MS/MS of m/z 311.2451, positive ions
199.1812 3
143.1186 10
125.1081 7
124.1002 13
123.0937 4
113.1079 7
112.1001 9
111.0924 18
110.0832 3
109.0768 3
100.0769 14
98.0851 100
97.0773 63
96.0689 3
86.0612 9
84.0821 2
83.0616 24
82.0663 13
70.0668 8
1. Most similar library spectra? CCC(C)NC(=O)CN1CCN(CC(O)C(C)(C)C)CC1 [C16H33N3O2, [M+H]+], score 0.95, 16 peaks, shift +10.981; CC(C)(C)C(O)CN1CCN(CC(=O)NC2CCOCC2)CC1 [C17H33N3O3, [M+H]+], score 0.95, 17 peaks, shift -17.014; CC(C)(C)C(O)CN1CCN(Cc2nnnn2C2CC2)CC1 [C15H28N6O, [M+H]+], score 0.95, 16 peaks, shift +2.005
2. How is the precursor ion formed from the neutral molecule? [M+H]+
3. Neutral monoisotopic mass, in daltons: 310.2369
4. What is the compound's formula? C16H30N4O2
5. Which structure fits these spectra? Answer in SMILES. CN(CCC#N)C(=O)CN1CCN(CC(O)C(C)(C)C)CC1
6. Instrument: Bruker timsTOF Pro 2
7. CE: 60 eV
8. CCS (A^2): 175.1
